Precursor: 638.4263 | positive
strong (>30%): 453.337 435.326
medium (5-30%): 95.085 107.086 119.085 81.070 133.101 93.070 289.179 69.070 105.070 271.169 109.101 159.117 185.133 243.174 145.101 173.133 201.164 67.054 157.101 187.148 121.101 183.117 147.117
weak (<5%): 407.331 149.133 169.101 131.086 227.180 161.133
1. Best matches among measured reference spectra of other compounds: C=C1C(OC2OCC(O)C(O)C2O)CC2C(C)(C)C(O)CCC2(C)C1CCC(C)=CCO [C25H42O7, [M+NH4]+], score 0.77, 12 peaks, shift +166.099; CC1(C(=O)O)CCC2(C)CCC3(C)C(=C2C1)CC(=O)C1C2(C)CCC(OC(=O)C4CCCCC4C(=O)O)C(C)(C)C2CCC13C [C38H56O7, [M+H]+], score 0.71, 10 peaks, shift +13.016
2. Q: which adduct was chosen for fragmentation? [M+NH4]+
3. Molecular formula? C35H56O9
4. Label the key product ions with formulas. 453.337 C30H45O3+; 435.326 C30H43O2+; 133.101 C10H13+; 119.085 C9H11+; 107.086 C8H11+; 95.085 C7H11+; 93.070 C7H9+; 81.070 C6H9+
5. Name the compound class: Lipids and lipid-like molecules > Steroids and steroid derivatives > Steroidal glycosides
6. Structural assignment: CC(=CCCC(C)C1CC(O)C2(C)C3CCC4C(C)(C)C(OC5OCC(O)C(O)C5O)CCC45CC35CC(O)C12C)C(=O)O
7. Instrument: Orbitrap ID-X, MSn scans merged into one pseudo-MS2
8. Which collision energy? NCE 15/20/40/60 merged
